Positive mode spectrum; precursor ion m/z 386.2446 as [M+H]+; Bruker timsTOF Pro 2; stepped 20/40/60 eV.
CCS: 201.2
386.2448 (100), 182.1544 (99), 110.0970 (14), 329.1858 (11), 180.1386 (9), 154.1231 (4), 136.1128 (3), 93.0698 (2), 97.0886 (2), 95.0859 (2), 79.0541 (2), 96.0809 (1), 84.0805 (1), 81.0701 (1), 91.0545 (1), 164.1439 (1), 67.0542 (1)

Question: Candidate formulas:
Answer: C22H31N3O3 (+2.0 ppm), C17H37FNO5P (-5.2 ppm), C19H35N3O3S (-6.7 ppm); 44 CHNOPSFCl formulas within 10 ppm
Question: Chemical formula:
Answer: C22H31N3O3
Question: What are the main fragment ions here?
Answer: 329.1858 C19H25N2O3+, 182.1544 C11H20NO+, 110.0970 C7H12N+
Question: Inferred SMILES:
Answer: O1CCC(CC2CCCN(CC(=O)Nc3cccc(C(=O)NC4CC4)c3)C2)C1
